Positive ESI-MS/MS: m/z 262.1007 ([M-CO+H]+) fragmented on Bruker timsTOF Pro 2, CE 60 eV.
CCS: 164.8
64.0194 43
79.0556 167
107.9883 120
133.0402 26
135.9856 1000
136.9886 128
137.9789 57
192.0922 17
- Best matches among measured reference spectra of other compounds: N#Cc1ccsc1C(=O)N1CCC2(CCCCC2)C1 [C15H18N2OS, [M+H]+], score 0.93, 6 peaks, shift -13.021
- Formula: C14H15N3O2S
- Annotated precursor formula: C13H16N3OS+
- Assigned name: 5-(3-oxo-decahydroquinoxaline-1-carbonyl)thiophene-3-carbonitrile
- Structure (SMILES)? N#Cc1csc(C(=O)N2CC(=O)NC3CCCCC32)c1
